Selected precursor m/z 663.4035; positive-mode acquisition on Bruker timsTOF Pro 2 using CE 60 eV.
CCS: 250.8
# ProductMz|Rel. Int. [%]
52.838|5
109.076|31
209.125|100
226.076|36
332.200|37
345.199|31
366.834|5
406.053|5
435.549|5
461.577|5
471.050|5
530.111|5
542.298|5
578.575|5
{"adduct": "[2M+H]+", "formula": "C15H24F3N5", "groups": "tertiary amine; piperazine; trifluoromethyl", "name": "1-[(5-cyclopropyl-4-methyl-4H-1,2,4-triazol-3-yl)methyl]-2,2-dimethyl-4-(2,2,2-trifluoroethyl)piperazine", "smiles": "Cn1c(CN2CCN(CC(F)(F)F)CC2(C)C)nnc1C1CC1"}
